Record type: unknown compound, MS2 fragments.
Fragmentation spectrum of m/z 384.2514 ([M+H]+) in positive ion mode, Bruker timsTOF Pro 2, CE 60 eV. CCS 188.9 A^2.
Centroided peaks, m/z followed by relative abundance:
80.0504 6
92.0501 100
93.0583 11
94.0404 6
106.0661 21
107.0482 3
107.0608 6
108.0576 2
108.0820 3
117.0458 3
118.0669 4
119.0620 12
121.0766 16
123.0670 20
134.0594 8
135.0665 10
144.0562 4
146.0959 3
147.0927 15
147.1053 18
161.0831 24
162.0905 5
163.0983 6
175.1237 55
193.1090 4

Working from [M+H]+: M = 384.2514 - 1.0073 = 383.2441 Da.
Formula: C20H29N7O, +2.0 ppm, RDBE 10 (one of 35 candidates at 10 ppm).
Top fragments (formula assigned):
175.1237 C11H15N2+, loss of C9H15N5O
161.0831 C8H9N4+, loss of C12H21N3O
147.1053 C10H13N+, loss of C10H17N6O
123.0670 C5H7N4+, loss of C15H23N3O
121.0766 C7H9N2+, loss of C13H21N5O
106.0661 C7H8N+, loss of C13H22N6O
92.0501 C6H6N+, loss of C14H24N6O
So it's COC1CN(c2ccnc(N)n2)CC1NC1CCN(Cc2ccncc2)CC1, which fits C20H29N7O.
